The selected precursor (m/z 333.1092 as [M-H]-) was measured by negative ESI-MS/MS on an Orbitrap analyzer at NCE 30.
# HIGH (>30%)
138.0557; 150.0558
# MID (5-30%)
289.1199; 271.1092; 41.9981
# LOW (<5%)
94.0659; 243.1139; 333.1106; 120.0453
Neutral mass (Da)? 334.1165
Precursor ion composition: C16H17N2O6-
For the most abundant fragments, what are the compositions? 289.1199 C15H17N2O4-; 271.1092 C15H15N2O3-; 150.0558 C8H8NO2-; 138.0557 C7H8NO2-; 41.9981 CNO-
Which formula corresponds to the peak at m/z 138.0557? C7H8NO2-
What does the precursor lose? CO2 (carbon dioxide) to 289.1199
Substructure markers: 41.9981 = cyanate
Elemental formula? C16H18N2O6
Q: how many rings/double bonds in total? 9
Compound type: Amino acids, peptides, and analogues
Structural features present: carboxylic acid; amide; methoxy; primary amine; benzene ring
Structure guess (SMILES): COc1cccc(C(=O)NC2CC(N)(C(=O)O)C3C(C(=O)O)C23)c1
